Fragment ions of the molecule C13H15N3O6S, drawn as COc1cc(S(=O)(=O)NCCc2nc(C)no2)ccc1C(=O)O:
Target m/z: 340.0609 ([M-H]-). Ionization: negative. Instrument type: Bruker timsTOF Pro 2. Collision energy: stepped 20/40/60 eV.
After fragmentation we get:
big peaks:
171.012 198.023 230.013 242.013
mid-size peaks:
97.041 107.039 107.051 186.023 340.061
small peaks:
92.027
Collision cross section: 176.8
